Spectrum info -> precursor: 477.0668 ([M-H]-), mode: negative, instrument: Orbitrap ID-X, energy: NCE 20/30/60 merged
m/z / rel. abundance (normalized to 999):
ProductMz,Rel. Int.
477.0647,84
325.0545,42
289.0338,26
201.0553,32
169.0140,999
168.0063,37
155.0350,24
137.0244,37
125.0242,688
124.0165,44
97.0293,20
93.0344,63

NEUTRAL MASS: 478.0747
PRECURSOR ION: C21H17O13-
FORMULA: C21H18O13
CLASS: Benzoic acids and derivatives
NAME: 3,4-Di-o-galloylshikimicacid
SMILES: O=C(O)C1=CC(O)C(OC(=O)c2cc(O)c(O)c(O)c2)C(OC(=O)c2cc(O)c(O)c(O)c2)C1
REPORTED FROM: Castanopsis sieboldii, Castanopsis cuspidata
